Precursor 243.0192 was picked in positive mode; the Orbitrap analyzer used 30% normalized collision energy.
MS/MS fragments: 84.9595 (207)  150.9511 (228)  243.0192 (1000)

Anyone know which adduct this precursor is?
[M+Na]+
Neutral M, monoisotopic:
220.0306
Candidate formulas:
C7H6F2N2O4 (+1.9 ppm), C10H8N2O2S (-3.0 ppm), C12H9ClO2 (+4.0 ppm); 11 CHNOPSFCl formulas within 5 ppm
Which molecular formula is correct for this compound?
C10H8N2O2S
Which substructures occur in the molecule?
carboxylic acid; pyridine; thiazole
2D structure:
O=C(O)Cc1csc(-c2ccccn2)n1
